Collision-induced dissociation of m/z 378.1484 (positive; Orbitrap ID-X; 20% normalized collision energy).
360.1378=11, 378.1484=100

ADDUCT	[M+H]+
CANDIDATE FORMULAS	C16H17F2N7O2 (-0.1 ppm), C18H23N3O4S (+0.5 ppm), C11H23N9O2S2 (-1.3 ppm), C12H29Cl2N5O2S (-2.1 ppm), C14H27F3NO3PS (+2.6 ppm); 51 CHNOPSFCl formulas within 5 ppm
FORMULA	C18H23N3O4S
PRECURSOR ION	C18H24N3O4S+
FRAGMENTS	360.1378 C18H22N3O3S+
NEUTRAL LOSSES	H2O (water) to 360.1378
GROUPS	amide, sulfone, benzene ring, pyrazole
SMILES	CCc1ccc(S(C)(=O)=O)cc1C(=O)Nc1cc(C2CCOCC2)[nH]n1
